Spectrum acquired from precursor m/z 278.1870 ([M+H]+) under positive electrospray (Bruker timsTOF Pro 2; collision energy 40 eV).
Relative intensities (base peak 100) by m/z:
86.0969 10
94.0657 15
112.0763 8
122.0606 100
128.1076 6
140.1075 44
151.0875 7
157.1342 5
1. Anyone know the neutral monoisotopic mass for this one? 277.1790
2. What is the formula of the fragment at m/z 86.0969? C5H12N+
3. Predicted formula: C15H23N3O2
4. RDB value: 6
5. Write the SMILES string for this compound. Cc1ccc(O)c(CNCCC(=O)N2CCCCC2)n1
